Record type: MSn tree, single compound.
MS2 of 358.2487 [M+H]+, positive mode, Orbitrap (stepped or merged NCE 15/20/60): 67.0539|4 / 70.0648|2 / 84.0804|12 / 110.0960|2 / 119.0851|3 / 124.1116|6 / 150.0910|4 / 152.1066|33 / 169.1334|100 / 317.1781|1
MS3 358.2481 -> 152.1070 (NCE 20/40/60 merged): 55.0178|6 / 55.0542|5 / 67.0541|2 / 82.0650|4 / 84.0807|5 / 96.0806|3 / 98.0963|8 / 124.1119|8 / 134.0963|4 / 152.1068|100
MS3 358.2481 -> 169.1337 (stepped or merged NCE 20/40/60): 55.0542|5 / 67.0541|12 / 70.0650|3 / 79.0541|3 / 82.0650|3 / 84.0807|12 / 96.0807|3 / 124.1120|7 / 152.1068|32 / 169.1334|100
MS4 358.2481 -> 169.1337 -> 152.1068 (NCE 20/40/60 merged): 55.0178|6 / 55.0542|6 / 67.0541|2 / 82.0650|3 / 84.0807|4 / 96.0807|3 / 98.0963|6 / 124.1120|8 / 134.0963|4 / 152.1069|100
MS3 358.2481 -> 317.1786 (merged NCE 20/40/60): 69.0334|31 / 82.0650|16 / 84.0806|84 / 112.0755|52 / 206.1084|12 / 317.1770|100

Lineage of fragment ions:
C21H32N3O2+ -(C12H18N2O)-> C9H14NO+
C21H32N3O2+ -(C12H15NO)-> C9H17N2O+ -(H3N)-> C9H14NO+
1. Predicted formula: C21H31N3O2
2. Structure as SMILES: Cc1cc(C)cc(CC(C)NC(=O)N2CCCCC2C2CNC(=O)C2)c1
